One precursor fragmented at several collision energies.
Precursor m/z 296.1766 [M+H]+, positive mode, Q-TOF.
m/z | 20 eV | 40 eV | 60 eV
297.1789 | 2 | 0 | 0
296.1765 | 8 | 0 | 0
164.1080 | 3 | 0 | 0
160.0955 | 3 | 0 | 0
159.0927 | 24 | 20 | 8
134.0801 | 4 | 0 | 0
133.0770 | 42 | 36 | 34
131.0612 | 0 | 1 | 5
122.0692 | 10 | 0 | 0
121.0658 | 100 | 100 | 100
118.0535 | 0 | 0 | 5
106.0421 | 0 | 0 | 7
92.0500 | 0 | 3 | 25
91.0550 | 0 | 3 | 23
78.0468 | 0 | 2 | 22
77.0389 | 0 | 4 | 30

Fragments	159.0927 C10H11N2+; 133.0770 C8H9N2+; 121.0658 C8H9O+; 92.0500 C6H6N+; 91.0550 C7H7+; 78.0468 C6H6+; 77.0389 C6H5+
Formula	C18H21N3O
Smiles	COc1ccc(CNC(C)c2nc3ccccc3n2C)cc1
